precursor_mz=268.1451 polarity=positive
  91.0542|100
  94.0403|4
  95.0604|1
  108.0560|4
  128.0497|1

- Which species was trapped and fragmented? [M+H]+
- What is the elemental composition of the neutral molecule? C16H17N3O
- Fingerprint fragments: 91.0542 = benzyl/tropylium
- Give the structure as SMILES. N#Cc1nc(Cc2ccccc2)oc1N1CCCCC1
- Instrument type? Bruker timsTOF Pro 2
- Collision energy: 60 eV
- CCS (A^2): 168.5
